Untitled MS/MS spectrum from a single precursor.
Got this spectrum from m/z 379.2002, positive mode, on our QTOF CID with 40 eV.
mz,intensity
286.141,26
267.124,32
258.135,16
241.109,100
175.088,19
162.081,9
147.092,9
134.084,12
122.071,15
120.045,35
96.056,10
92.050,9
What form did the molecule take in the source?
[M+H]+
Formula, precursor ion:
C19H23N8O+
What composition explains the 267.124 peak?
C15H15N4O+
Neutral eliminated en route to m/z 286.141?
C6H7N
Assigned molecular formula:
C19H22N8O
Hydrogen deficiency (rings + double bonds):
13
Which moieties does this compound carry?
amide; tertiary amine; aniline nitrogen; benzene ring; piperazine
Propose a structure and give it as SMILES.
n1[nH]c(C)nc1CN1CCN(c2ccc(C(=O)Nc3ccccc3)nn2)CC1
